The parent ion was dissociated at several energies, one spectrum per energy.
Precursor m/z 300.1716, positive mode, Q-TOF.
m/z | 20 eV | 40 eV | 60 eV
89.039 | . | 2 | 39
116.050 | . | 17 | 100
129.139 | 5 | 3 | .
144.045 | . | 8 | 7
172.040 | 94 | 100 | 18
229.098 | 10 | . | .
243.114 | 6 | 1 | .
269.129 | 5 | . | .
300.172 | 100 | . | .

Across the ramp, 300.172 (C17H22N3O2+) is the base peak at the low end and 116.050 (C8H6N+) at the high end.
Precursor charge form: [M+H]+
List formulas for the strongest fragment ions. 229.098 C13H13N2O2+, 172.040 C10H6NO2+, 116.050 C8H6N+
Give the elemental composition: C17H21N3O2
Assigned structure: CC1CN(C(=O)c2cccc3ccc(O)nc23)CC(C)N1C
Name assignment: 8-[(3R,5S)-3,4,5-trimethylpiperazine-1-carbonyl]quinolin-2-ol
